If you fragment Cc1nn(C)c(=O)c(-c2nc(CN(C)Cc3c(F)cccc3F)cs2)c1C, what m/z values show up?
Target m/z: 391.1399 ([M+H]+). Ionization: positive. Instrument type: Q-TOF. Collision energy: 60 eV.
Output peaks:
strong, > 30 % at m/z 164.082.
medium, 5–30 % at m/z 206.076.
weak, ≤ 5 % at m/z 70.997 136.064 [C7H8N2O+] 175.033 180.059 [C8H10N3S+] 234.070 [C11H12N3OS+].
